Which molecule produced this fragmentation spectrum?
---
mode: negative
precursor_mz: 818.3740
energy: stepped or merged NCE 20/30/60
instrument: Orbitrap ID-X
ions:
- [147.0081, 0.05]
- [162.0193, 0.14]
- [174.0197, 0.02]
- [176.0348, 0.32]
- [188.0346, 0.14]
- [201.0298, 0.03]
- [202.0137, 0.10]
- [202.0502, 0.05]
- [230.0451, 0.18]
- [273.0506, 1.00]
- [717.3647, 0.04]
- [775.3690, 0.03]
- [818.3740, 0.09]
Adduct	[M-H]-
Formula	C42H49N11O7
Smiles	CN(C)C(=O)c1cc2cnc(Nc3ccc(N4CCN(CCCCNC(=O)COc5cccc6c5C(=O)N(C5CCC(=O)NC5=O)C6=O)CC4)cn3)nc2n1C1CCCC1
Name	BSJ-04-132
